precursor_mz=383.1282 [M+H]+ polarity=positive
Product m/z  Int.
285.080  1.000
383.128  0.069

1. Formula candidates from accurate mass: C17H20ClFN4O3 (+0.3 ppm), C18H18N6O2S (-0.7 ppm), C13H18F4N6OS (+2.7 ppm), C16H24ClFO7 (+3.8 ppm); 72 CHNOPSFCl formulas within 5 ppm
2. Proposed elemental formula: C18H18N6O2S
3. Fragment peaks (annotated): 285.080 C14H13N4OS+
4. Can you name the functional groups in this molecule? amide, thioether, benzene ring, indole
5. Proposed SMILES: Cc1cc(NC(=O)CSc2nnc3c4ccccc4n(C(C)C)c3n2)no1
6. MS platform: Orbitrap ID-X
7. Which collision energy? NCE 15
